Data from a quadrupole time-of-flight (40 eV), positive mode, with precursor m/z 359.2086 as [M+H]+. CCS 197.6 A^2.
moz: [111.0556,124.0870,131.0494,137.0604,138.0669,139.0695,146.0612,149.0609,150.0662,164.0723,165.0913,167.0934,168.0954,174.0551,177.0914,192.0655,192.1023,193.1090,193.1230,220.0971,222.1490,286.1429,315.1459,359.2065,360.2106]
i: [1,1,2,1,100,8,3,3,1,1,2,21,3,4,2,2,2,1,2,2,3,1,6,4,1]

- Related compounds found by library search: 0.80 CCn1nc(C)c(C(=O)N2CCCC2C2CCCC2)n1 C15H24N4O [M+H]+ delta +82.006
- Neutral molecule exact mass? 358.2005
- Determine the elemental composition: C19H26N4O3
- Peak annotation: 315.1459 C16H19N4O3+; 167.0934 C7H11N4O+; 138.0669 C6H8N3O+
- Suggested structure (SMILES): c1(OCC)cc2c(cc1OCC)CN(C(=O)c1c(C)nn(C)c1N)CC2
